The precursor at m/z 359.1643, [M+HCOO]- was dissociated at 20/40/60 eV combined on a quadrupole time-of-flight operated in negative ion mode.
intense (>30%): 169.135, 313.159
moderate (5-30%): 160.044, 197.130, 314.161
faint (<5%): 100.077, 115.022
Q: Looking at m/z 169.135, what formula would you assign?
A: C9H17N2O-
Q: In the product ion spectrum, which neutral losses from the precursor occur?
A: CH2O2 (formic acid from the adduct) to 313.159
Q: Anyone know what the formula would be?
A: C15H26N2O3S
Q: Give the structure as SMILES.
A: CCCNC(=O)C1CCCN(C(=O)C2(O)CCSCC2)C1
Q: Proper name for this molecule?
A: 1-(4-hydroxythiane-4-carbonyl)-N-propylpiperidine-3-carboxamide
